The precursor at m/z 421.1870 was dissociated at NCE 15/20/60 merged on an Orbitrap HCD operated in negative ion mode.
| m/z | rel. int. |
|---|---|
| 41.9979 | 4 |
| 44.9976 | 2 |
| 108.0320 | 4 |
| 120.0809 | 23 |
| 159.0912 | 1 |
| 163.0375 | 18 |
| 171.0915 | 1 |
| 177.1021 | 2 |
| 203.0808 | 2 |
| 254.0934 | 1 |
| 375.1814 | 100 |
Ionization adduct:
[M+HCOO]-
Elemental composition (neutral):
C22H24N4O2
Suggested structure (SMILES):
Cc1cccc(C)c1NC(=O)CNC(=O)c1cnn(Cc2ccccc2)c1C
